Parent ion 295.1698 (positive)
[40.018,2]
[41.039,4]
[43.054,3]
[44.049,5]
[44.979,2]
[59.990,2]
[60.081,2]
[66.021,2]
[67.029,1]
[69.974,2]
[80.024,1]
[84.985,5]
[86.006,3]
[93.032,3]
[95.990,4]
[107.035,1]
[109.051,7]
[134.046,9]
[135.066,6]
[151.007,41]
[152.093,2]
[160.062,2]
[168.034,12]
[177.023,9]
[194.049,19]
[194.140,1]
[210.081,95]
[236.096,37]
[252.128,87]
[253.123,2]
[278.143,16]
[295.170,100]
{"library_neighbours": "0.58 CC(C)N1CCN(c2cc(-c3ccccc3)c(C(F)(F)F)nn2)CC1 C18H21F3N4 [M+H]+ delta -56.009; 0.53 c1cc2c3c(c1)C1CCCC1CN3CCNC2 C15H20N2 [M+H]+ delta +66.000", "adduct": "[M+H]+", "formula": "C13H22N6S", "smiles": "CCCNc1nc(SCCC)nc2c1cnn2CCN", "instrument": "Orbitrap ID-X, MSn scans merged into one pseudo-MS2", "collision_energy": "merged NCE 20/40/45/60"}
